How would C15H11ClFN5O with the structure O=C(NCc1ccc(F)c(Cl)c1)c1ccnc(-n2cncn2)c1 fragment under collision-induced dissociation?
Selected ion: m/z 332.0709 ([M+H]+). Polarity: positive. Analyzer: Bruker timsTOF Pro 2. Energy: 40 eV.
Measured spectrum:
143.006 999 C7H5ClF+
305.060 507
120.056 89
78.035 65
119.049 47
175.062 38 C8H7N4O+
234.012 34
146.036 32
CCS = 188.8
